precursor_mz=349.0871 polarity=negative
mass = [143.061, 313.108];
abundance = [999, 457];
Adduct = [M+Cl]-
Candidate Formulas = C16H15FN4O2 (-0.7 ppm), C8H17ClF2N8O (-1.6 ppm), C13H24F2O2S2 (-2.8 ppm), C11H15F5N4O (+3.5 ppm), C15H19FO6 (+3.6 ppm); 25 CHNOPSFCl formulas within 5 ppm
Formula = C16H15FN4O2
Groups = amide, lactam, pyridine, aryl fluoride
Smiles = O=C(NCc1cncc(N2CCCC2=O)c1)c1cncc(F)c1
Instrument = Orbitrap ID-X
Collision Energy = 20% (normalized)
